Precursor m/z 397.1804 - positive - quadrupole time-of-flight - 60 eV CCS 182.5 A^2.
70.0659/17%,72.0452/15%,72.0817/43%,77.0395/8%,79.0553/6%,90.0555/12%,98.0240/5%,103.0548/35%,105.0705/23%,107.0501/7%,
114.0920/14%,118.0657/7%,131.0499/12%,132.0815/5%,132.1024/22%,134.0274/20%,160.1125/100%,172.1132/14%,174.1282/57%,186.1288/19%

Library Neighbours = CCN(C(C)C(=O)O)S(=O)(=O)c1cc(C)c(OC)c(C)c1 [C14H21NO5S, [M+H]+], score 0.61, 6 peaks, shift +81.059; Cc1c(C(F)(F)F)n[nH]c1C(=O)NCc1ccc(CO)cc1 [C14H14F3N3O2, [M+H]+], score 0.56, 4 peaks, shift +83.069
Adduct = [M+H]+
Formula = C19H28N2O5S
Fragments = 186.1288 C13H16N+, 174.1282 C12H16N+, 160.1125 C11H14N+, 134.0274 C4H8NO2S+, 132.1024 C6H14NO2+, 105.0705 C8H9+, 103.0548 C8H7+, 72.0817 C4H10N+
Rdbe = 7
Smiles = C(Cc1ccc(S(=O)(=O)N2CCCC2)cc1)C(=O)N(CCC(=O)O)C(C)C
